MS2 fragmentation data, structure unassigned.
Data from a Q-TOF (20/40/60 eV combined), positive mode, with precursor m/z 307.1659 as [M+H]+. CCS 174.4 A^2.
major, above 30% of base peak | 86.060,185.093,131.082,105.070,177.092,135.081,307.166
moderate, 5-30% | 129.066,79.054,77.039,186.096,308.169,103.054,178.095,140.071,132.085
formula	C16H22N2O4
groups	amide, benzene ring, morpholine
smiles	Cc1cccc(OCCC(=O)N2CCOC(C(N)=O)C2)c1C
